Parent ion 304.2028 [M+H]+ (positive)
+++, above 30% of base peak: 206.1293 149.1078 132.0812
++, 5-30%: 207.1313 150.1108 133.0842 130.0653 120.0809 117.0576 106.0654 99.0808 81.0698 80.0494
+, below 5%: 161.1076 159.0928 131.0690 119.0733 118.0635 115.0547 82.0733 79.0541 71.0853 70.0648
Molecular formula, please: C17H25N3O2. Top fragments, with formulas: 206.1293 C11H16N3O+, 149.1078 C9H13N2+, 132.0812 C9H10N+, 130.0653 C9H8N+, 117.0576 C8H7N+, 106.0654 C7H8N+, 81.0698 C6H9+, 80.0494 C5H6N+. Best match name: 4-methyl-N-{2-oxo-2-[2-(pyridin-3-yl)pyrrolidin-1-yl]ethyl}pentanamide. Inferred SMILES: CC(C)CCC(=O)NCC(=O)N1CCCC1c1cccnc1. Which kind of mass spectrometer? Bruker timsTOF Pro 2. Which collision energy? 40 eV. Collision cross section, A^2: 173.1.
